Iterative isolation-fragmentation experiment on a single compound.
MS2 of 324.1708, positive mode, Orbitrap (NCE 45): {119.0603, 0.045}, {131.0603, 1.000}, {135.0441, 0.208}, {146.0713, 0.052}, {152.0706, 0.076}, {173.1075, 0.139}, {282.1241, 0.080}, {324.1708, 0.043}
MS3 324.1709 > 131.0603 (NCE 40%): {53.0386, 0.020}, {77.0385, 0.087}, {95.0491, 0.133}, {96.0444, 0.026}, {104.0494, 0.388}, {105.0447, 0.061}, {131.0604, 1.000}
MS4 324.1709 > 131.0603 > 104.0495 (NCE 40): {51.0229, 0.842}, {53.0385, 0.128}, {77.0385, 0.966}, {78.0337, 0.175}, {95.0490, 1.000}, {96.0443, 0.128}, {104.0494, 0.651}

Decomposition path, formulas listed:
C19H22N3O2+ -(C11H15NO2)-> C8H7N2+ -(CHN)-> C7H6N+
Q: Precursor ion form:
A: [M+H]+
Q: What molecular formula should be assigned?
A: C19H21N3O2
Q: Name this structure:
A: 2-METHOXY-N-{[1-(PROPAN-2-YL)-1H-1,3-BENZODIAZOL-5-YL]METHYL}BENZAMIDE
Q: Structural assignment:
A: COc1ccccc1C(=O)NCc1ccc2c(c1)ncn2C(C)C
